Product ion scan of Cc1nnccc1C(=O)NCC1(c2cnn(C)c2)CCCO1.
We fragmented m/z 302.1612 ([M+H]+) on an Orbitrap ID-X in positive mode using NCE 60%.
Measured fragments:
95.0600 100 C5H7N2+
121.0392 63 C6H5N2O+
93.0444 48 C5H5N2+
109.0392 46 C5H5N2O+
65.0382 34 C5H5+
94.0522 32 C5H6N2+
66.0335 26 C4H4N+
135.0914 20 C8H11N2+
83.0600 18 C4H7N2+
109.0756 17 C6H9N2+
138.0659 15 C6H8N3O+
151.0862 13 C8H11N2O+
94.0647 13
